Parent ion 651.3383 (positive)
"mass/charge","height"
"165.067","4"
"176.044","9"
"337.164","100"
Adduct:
[2M+Na]+
Elemental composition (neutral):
C17H22N4O2
Which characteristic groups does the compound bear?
methoxy, urea, benzene ring, pyrazole
Chemical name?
3-(3-methoxy-1-methyl-1H-pyrazol-4-yl)-1-{6,7,8,9-tetrahydro-5H-benzo[7]annulen-6-yl}urea
Structure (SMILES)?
c1cccc2c1CC(NC(=O)Nc1cn(C)nc1OC)CCC2
Instrument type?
Bruker timsTOF Pro 2
Which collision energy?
60 eV
CCS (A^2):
258.5
